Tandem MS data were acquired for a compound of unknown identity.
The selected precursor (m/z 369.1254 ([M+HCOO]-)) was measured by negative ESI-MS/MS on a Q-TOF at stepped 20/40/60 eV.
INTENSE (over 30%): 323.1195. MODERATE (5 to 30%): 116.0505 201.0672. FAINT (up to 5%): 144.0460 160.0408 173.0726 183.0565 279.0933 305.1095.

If [M+HCOO]- is correct, the neutral compound is 369.1254 - 44.9982 = 324.1272 Da.
Accurate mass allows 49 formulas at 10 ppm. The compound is C19H17FN2O2 (-0.6 ppm, 12 rings plus double bonds).
Breaking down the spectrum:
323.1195 C19H16FN2O2-, loss of formic acid from the adduct (CH2O2)
305.1095 C19H14FN2O-, loss of CH4O3
201.0672 C11H9N2O2-, loss of C9H9FO2
183.0565 C11H7N2O-, loss of C9H11FO3
160.0408 C9H6NO2-, loss of C11H12FNO2
116.0505 C8H6N-, loss of C12H12FNO4
Spectrum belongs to 2-{3-[2-(3-fluorophenyl)-4-hydroxypyrrolidine-1-carbonyl]phenyl}acetonitrile (C19H17FN2O2); structure given as N#CCc1cccc(C(=O)N2CC(O)CC2c2cccc(F)c2)c1.
